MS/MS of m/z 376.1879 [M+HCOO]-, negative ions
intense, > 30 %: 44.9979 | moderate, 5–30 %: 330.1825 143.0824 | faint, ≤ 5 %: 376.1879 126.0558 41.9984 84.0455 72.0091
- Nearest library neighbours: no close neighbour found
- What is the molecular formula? C18H25N3O3
- Annotate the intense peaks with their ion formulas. 330.1825 C18H24N3O3-, 143.0824 C6H11N2O2-
- SMILES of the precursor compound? Cc1ccc2c(c1)C(NC(=O)NCC1CCC(C(N)=O)O1)C(C)C2
- Instrument: Orbitrap ID-X, MSn scans merged into one pseudo-MS2
- CE: merged NCE 15/20/40/60
